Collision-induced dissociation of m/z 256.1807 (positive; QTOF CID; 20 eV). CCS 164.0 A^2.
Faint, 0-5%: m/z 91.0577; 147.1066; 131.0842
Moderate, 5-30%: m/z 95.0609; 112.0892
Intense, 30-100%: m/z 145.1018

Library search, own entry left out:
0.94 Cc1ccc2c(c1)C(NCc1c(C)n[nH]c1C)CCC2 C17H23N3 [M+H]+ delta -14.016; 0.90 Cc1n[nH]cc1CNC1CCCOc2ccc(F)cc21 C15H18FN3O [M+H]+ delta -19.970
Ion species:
[M+H]+
Top-ranked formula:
C16H21N3
Fragmentation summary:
145.1018 C11H13+, 112.0892 C5H10N3+, 95.0609 C5H7N2+
IHD?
8
Enter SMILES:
c1cc2c(cc1C)C(NCc1n[nH]cc1C)CCC2
Identify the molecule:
(1R)-7-methyl-N-[(4-methyl-1H-pyrazol-3-yl)methyl]-1,2,3,4-tetrahydronaphthalen-1-amine
